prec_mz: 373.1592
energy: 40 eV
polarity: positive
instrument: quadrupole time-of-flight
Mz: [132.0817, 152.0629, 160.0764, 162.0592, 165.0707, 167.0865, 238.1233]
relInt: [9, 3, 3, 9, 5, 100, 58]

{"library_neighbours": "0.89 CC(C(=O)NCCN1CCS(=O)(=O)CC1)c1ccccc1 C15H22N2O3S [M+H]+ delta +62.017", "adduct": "[M+H]+", "candidate_formulas": "C12H23ClF6N4 (+1.0 ppm), C20H24N2O3S (+3.1 ppm), C20H24F4S (-4.2 ppm), C23H20F4 (+4.9 ppm); 92 CHNOPSFCl formulas within 10 ppm", "formula": "C20H24N2O3S", "fragments": "238.1233 C16H16NO+, 167.0865 C13H11+, 132.0817 C9H10N+", "groups": "amide, sulfone, tertiary amine, benzene ring", "name": "N-[2-(1,1-dioxo-1lambda6-thiomorpholin-4-yl)ethyl]-2,2-diphenylacetamide", "smiles": "O=C(NCCN1CCS(=O)(=O)CC1)C(c1ccccc1)c1ccccc1"}
